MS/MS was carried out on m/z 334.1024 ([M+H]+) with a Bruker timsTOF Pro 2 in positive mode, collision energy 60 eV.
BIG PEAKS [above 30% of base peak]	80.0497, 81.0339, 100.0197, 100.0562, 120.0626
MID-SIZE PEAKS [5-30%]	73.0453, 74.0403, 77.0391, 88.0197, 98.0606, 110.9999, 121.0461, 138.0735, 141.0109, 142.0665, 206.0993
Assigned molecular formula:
C15H18ClF2NO3
Elucidated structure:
N1(C(=O)CCCOc2ccccc2Cl)CC(F)(F)CC1CO
